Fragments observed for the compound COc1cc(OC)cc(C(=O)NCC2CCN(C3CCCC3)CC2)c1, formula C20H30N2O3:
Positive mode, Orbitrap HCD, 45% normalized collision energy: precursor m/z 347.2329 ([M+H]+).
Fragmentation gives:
strong (>30%): 98.096 [C6H12N+] 165.055 [C9H9O3+] 166.159 [C11H20N+]
medium (5-30%): 91.054 [C7H7+] 155.070 279.171 [C15H23N2O3+] 347.234 [C20H31N2O3+]
weak (<5%): 69.070 [C5H9+] 164.144 [C11H18N+] 262.145 [C15H20NO3+]
